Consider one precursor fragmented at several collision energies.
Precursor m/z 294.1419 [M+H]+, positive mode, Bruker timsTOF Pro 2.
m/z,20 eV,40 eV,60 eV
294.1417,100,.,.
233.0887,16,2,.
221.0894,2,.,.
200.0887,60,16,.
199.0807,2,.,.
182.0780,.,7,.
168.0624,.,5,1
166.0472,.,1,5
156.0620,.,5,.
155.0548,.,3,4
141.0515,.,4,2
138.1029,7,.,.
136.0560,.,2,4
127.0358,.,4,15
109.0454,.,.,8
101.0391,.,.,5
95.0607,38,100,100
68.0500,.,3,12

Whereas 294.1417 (C15H18F2N3O+) is the most intense fragment under gentle conditions, 95.0607 (C5H7N2+) prevails under harsh ones.
Fragments	233.0887 C13H11F2N2+; 200.0887 C10H12F2NO+; 127.0358 C7H5F2+; 95.0607 C5H7N2+; 68.0500 C4H6N+
Formula	C15H17F2N3O
Smiles	Cc1c[nH]nc1CN1CCOC(c2ccc(F)cc2F)C1
